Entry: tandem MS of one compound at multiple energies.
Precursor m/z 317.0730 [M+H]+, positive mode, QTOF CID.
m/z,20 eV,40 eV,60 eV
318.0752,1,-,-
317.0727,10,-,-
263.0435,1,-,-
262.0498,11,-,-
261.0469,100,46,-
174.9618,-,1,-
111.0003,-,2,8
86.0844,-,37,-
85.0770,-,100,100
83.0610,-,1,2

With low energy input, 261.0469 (C10H14ClN2O2S+) is the prominent product ion; with high energy input, 85.0770 (C4H9N2+) is.
{"fragments": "261.0469 C10H14ClN2O2S+; 86.0844 C4H10N2+; 85.0770 C4H9N2+", "formula": "C13H17ClN2O3S", "smiles": "C(=O)(CC)N1CCN(S(=O)(=O)c2cccc(Cl)c2)CC1"}
